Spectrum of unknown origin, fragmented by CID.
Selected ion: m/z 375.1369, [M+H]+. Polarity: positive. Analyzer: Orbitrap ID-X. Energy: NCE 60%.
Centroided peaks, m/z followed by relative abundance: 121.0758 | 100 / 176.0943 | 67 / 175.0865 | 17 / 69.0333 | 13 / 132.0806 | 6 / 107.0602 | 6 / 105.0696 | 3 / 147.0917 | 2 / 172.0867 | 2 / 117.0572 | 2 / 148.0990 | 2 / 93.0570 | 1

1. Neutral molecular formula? C19H22N2O4S
2. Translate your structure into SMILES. COc1cc(C)c(C)cc1S(=O)(=O)Nc1ccc(N2CCCC2=O)cc1
